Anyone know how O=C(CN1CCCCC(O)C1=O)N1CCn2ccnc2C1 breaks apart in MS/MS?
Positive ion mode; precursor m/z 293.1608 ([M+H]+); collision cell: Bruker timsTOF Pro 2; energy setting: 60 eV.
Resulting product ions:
#	mass/charge	Intensity [%]
1	114.092	100
2	85.065	99
3	124.087	72
4	70.066	68
5	122.072	48
6	96.081	37
7	95.061	22
8	67.055	20
9	81.045	16
10	96.068	11
11	82.053	11
12	79.054	8
13	108.056	8
14	86.097	7
15	123.080	6
16	98.096	5
Collision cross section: 163.2
